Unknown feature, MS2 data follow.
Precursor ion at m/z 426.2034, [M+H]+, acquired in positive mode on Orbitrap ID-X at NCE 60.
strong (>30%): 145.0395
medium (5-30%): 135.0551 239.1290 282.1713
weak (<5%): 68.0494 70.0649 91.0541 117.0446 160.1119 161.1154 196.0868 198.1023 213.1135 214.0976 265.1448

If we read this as [M+H]+, the neutral should be 426.2034 - 1.0073 = 425.1961 Da.
Within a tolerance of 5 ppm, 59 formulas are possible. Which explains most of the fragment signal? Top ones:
C24H23N7O -0.7 ppm, 99%
C16H27N9O3S +0.9 ppm, 99%
C21H24FN7O2 -3.4 ppm, 100%
Result: C24H23N7O (-0.7 ppm, RDBE 17). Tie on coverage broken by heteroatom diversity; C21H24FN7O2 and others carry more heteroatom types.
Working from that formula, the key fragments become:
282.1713 C16H20N5+, loss of C8H4N2O
239.1290 C14H15N4+, loss of C10H9N3O
213.1135 C12H13N4+, loss of C12H11N3O
196.0868 C12H10N3+, loss of C12H14N4O
145.0395 C8H5N2O+, loss of C16H19N5
Substructure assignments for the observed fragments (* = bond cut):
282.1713 *N1CCN(c2nc(-c3ccccn3)nc3c2CCC3)CC1
213.1135 *N(*)c1nc(-c2ccccn2)nc2c1CCC2
196.0868 *c1nc(-c2ccccn2)nc2c1CCC2
145.0395 *C(=O)c1ccc2nc[nH]c2c1
Answer: C24H23N7O, O=C(c1ccc2nc[nH]c2c1)N1CCN(c2nc(-c3ccccn3)nc3c2CCC3)CC1
